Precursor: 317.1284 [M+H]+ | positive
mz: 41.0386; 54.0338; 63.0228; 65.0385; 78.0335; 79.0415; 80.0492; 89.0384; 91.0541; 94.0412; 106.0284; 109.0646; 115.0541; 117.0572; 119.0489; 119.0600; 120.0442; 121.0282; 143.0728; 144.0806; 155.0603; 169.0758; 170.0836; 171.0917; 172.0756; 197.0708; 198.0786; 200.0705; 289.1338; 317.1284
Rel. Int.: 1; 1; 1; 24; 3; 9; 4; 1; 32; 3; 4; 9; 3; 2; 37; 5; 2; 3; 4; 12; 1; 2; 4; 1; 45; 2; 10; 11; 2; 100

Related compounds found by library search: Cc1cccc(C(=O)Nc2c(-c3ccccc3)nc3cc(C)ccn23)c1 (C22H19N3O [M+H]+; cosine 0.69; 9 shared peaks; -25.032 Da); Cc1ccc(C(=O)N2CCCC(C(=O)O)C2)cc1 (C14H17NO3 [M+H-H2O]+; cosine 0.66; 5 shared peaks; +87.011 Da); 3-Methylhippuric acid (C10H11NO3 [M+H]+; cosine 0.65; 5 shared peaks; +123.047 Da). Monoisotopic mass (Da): 316.1212. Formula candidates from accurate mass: C20H16N2O2 (-0.2 ppm), C12H17F5N2O2 (+0.3 ppm), C9H21FN4O5S (-1.7 ppm), C17H20ClF3 (+1.8 ppm); 27 CHNOPSFCl formulas within 5 ppm. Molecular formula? C20H16N2O2. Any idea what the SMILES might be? Cc1cccc(C(=O)Nc2ccc(C(=O)c3ccncc3)cc2)c1. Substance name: N-(4-isonicotinoylphenyl)-3-methylbenzamide. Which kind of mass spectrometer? Orbitrap ID-X, MSn scans merged into one pseudo-MS2. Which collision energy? stepped or merged NCE 20/40/60.
